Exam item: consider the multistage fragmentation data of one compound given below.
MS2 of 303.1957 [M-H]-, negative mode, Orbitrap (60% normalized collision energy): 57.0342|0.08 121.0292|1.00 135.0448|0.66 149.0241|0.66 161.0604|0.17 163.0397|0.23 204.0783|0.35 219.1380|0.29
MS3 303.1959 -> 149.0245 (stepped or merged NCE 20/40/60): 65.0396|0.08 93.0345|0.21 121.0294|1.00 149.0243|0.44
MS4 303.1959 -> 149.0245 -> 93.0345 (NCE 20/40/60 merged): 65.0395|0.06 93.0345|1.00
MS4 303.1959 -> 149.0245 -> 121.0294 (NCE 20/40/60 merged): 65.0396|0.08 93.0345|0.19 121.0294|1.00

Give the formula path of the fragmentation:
C19H27O3- -(C11H22)-> C8H5O3- -(C2O2)-> C6H5O-
C19H27O3- -(C11H22)-> C8H5O3- -(CO)-> C7H5O2-
Candidate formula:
C19H28O3
Likely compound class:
Quinone and hydroquinone lipids
Biosynthetic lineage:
Polyketides; Aromatic polyketides
Exam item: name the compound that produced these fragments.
Flavoglaucin
Best-matching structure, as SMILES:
CCCCCCCc1c(O)cc(CC=C(C)C)c(O)c1C=O
Genus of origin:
Aspergillus
